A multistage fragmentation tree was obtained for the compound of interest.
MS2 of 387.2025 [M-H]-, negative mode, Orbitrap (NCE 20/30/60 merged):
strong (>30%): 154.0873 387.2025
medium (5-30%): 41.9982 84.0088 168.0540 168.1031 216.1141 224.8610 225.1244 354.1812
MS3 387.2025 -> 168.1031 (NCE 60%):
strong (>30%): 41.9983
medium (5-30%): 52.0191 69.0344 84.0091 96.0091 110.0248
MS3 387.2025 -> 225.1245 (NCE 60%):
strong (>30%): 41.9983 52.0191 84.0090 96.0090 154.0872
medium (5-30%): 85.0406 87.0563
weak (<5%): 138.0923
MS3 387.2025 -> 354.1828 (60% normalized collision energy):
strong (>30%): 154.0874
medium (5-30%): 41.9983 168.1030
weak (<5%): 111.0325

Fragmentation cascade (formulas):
C20H27N4O4- -(C11H13N3O2)-> C9H14NO2-
C20H27N4O4- -(C9H10N2O)-> C11H17N2O3-
C20H27N4O4- -(H3NO)-> C20H24N3O3-
- What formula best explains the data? C20H28N4O4
- Compound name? Ilomastat
- SMILES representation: CNC(=O)C(Cc1c[nH]c2ccccc12)NC(=O)C(CC(=O)NO)CC(C)C
